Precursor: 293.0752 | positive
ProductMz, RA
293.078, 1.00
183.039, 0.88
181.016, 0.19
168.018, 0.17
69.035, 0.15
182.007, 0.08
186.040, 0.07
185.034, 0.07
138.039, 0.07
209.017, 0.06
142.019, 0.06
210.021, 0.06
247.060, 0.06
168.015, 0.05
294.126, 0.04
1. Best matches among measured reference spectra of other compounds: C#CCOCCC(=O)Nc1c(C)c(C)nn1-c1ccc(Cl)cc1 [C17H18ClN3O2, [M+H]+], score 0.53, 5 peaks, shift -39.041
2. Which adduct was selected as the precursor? [M+H-CH3OH]+
3. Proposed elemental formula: C15H17FN2O3S
4. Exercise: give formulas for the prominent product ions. 209.017 C9H6FN2OS+; 183.039 C8H8FN2S+; 168.015 C7H5FN2S+; 69.035 C4H5O+
5. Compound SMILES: COC(=O)CC(C)CC(=O)Nc1nc2c(C)c(F)ccc2s1
6. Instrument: Bruker timsTOF Pro 2
7. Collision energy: 20/40/60 eV combined
8. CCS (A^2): 157.8
